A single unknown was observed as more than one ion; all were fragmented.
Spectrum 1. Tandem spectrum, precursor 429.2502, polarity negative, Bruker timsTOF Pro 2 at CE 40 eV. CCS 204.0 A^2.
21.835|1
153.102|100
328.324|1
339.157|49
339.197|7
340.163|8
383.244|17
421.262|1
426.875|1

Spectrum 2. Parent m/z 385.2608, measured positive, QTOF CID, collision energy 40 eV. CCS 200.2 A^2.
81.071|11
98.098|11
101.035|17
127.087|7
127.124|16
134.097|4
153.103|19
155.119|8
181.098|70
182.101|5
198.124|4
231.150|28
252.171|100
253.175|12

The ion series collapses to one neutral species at 384.2520 from 429.2502 as [M+HCOO]-; 384.2535 from 385.2608 as [M+H]+.
What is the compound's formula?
C22H32N4O2
Annotate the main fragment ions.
from the [M+H]+ precursor, 252.171 C13H22N3O2+; 231.150 C14H19N2O+; 181.098 C9H13N2O2+; 153.103 C8H13N2O+; 101.035 C3H5N2O2+
Any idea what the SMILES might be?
CCC(CNC(=O)N1CC(=O)NC2CCCCC21)N1CCc2ccccc2C1
